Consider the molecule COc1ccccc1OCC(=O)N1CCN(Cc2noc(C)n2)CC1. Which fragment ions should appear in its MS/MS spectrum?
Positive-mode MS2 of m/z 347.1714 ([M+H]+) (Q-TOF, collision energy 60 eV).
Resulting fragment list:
peak 122.0365 100,
peak 121.0288 38,
peak 109.0648 8,
peak 97.0761 20,
peak 82.0649 10,
peak 77.0386 17,
peak 70.0652 28,
peak 69.0447 13
